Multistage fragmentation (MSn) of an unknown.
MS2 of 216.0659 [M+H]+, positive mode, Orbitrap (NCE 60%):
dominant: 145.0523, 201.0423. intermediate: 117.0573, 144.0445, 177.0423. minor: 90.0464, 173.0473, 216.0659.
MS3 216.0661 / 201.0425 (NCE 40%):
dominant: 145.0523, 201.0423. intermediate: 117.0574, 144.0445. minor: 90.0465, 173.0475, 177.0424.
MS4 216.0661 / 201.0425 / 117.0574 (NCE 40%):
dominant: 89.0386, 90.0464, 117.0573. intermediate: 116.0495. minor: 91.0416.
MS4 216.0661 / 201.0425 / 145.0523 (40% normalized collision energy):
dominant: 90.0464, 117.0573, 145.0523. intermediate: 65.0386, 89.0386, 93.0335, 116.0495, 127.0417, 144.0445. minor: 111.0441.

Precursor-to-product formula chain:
C12H10NO3+, minus CH3 gives C11H7NO3+, minus C2O2 gives C9H7NO+
FORMULA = C12H9NO3
SMILES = c12nc3c(O)cccc3c(OC)c1cco2
NAME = Robustine
